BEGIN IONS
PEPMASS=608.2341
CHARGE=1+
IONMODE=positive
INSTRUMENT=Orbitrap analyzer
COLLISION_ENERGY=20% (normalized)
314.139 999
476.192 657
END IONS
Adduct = [M+H]+
Neutral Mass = 607.2265
Formula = C29H37NO13
Neutral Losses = C5H8O4 (an anhydropentose) to 476.192
Smiles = C1CN(C(C)=O)C(Cc2ccc(O)cc2)c2c1ccc(O)c2OC1OC(COC2OCC(O)(CO)C2O)C(O)C(O)C1O
